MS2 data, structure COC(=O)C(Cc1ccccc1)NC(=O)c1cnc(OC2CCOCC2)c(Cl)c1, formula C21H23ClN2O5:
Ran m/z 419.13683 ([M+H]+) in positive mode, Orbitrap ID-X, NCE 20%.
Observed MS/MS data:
85.06460 4 "C5H9O+" | 155.98444 61 "C6H3ClNO2+" | 240.04211 100 "C11H11ClNO3+" | 275.05856 5 "C14H12ClN2O2+" | 335.07898 81 "C16H16ClN2O4+" | 359.11496 39 "C19H20ClN2O3+" | 387.11017 7 "C20H20ClN2O4+" | 419.13388 9
